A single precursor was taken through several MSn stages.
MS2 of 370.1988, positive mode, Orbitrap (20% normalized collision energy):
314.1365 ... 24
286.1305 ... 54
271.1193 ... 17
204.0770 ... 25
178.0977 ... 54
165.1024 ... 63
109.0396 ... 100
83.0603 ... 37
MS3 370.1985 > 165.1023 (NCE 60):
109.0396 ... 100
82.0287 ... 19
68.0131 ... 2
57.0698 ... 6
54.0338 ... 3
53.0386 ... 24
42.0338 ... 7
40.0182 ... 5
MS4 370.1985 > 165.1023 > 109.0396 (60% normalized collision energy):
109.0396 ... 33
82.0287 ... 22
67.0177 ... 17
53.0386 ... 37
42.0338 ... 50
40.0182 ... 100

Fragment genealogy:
C18H24N7O2+ -(C9H11N5O)-> C9H13N2O+ -(C4H8)-> C5H5N2O+
Anyone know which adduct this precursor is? [M+H]+
Which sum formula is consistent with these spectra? C18H23N7O2
Resolved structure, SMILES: COc1ccc(NC(=O)c2cnn(C(C)(C)C)c2C)cc1-n1nnnc1C
